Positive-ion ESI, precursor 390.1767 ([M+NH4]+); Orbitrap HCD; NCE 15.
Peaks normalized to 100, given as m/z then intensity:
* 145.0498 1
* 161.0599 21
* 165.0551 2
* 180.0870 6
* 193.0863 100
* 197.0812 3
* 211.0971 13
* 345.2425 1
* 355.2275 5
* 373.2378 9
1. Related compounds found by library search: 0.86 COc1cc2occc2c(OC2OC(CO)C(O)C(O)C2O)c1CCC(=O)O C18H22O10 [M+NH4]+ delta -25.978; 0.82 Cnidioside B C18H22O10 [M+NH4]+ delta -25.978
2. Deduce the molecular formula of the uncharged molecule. C17H24O9
3. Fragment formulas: 211.0971 C11H15O4+, 193.0863 C11H13O3+, 161.0599 C10H9O2+
4. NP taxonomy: Terpenoids; Monoterpenoids
5. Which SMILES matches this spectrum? COc1cc(C=CCO)cc(OC)c1OC1OC(CO)C(O)C(O)C1O
6. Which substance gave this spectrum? Syringin
7. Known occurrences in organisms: Eleutherococcus senticosus, Viscum album, Magnolia obovata and 79 more
